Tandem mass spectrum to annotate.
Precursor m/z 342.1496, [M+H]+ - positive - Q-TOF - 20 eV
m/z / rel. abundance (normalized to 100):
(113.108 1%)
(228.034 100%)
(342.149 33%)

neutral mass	341.1409
precursor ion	C15H24N3O4S+
fragments	228.034 C9H10NO4S+
formula	C15H23N3O4S
rdbe	6
groups	amide, methoxy, tertiary amine, sulfonamide, benzene ring, piperazine
smiles	CNS(=O)(=O)c1cc(C(=O)N2CCN(C)CC2C)ccc1OC
